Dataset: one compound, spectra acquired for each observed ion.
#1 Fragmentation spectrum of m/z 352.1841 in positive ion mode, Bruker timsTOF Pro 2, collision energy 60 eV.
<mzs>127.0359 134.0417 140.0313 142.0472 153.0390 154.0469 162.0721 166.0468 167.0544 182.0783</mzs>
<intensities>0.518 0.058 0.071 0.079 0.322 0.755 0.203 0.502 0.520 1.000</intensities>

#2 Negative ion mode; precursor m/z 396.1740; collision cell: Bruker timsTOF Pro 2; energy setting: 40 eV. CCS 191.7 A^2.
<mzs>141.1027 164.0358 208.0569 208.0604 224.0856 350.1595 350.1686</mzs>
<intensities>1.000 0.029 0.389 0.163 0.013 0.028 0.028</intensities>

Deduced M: 351.1768 from 352.1841 as [M+H]+; 351.1758 from 396.1740 as [M+HCOO]-.
Formula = C18H23F2N3O2
Fragments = from the [M+H]+ precursor, 182.0783 C10H10F2N+; 167.0544 C9H7F2N+; 166.0468 C9H6F2N+; 154.0469 C8H6F2N+; 127.0359 C7H5F2+
Smiles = CC(=O)NC1CCCN(C(=O)CN2CCCc3cc(F)c(F)cc32)C1
Name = N-{1-[2-(6,7-difluoro-1,2,3,4-tetrahydroquinolin-1-yl)acetyl]piperidin-3-yl}acetamide
